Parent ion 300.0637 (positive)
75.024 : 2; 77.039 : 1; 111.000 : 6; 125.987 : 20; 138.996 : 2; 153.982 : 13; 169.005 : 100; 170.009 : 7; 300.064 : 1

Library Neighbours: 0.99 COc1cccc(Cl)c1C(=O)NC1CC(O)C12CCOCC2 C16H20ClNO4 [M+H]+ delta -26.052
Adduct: [M+H]+
Formula: C13H14ClNO5
Fragments: 169.005 C8H6ClO2+; 153.982 C7H3ClO2+; 125.987 C6H3ClO+; 111.000 C6H4Cl+
Smiles: COc1cccc(Cl)c1C(=O)N1CCOC(C(=O)O)C1
Instrument: Bruker timsTOF Pro 2
Collision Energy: stepped 20/40/60 eV
Ccs: 157.3
